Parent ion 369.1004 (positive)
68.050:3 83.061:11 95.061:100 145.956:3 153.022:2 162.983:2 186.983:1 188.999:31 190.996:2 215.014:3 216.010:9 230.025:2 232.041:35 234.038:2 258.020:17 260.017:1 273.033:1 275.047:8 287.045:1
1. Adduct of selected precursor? [M+H]+
2. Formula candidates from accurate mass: C15H14F2N4O5 (-0.3 ppm), C15H18Cl2N6O (+3.3 ppm), C16H15F3N4OS (+3.4 ppm), C13H20O12 (-6.4 ppm), C17H16F3N2O2P (+8.1 ppm); 144 CHNOPSFCl formulas within 10 ppm
3. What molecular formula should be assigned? C15H18Cl2N6O
4. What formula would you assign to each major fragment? 232.041 C9H12Cl2N3+, 188.999 C7H7Cl2N2+, 95.061 C5H7N2+
5. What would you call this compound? 4-(3,5-dichloropyridin-2-yl)-N-[(3-methyl-1H-pyrazol-4-yl)methyl]piperazine-1-carboxamide
6. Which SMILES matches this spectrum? Cc1n[nH]cc1CNC(=O)N1CCN(c2ncc(Cl)cc2Cl)CC1
7. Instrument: Bruker timsTOF Pro 2
8. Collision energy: stepped 20/40/60 eV
9. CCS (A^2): 172.3
